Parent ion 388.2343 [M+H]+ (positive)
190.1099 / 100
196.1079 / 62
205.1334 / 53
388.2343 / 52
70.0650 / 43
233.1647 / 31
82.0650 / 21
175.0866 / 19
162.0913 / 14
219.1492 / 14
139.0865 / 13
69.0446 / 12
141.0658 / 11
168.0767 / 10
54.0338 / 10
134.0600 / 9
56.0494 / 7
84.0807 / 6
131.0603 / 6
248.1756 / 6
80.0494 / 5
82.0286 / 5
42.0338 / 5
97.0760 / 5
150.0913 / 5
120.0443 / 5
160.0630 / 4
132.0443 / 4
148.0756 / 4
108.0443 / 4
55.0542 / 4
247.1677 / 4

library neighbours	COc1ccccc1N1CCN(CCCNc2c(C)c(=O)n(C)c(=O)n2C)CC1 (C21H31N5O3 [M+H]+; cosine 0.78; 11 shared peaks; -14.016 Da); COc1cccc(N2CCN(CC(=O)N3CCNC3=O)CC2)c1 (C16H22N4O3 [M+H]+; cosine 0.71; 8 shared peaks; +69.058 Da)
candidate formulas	C20H29N5O3 (0.0 ppm), C18H31F2N5S (+0.5 ppm), C17H33ClF3N3O (+1.5 ppm), C17H35F2NO4S (+4.0 ppm), C20H32ClF2N3 (+4.5 ppm); 23 CHNOPSFCl formulas within 5 ppm
formula	C20H29N5O3
precursor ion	C20H30N5O3+
fragments	233.1647 C14H21N2O+; 205.1334 C12H17N2O+; 196.1079 C9H14N3O2+; 82.0650 C5H8N+; 70.0650 C4H8N+
class	Piperazines
smiles	COc1ccccc1N1CCN(CCCNc2cc(=O)n(C)c(=O)n2C)CC1
name	urapidil
instrument	Orbitrap ID-X, MSn scans merged into one pseudo-MS2
collision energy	stepped or merged NCE 20/40/45/60
